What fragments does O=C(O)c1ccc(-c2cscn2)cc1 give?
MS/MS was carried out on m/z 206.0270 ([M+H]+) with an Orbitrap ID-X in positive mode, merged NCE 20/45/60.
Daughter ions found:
Strong (over 30%):
91.054	135.026	206.027 [C10H8NO2S+]
Medium (5 to 30%):
134.018	160.021 [C9H6NS+]	162.037 [C9H8NS+]
Weak (up to 5%):
188.016 [C10H6NOS+]
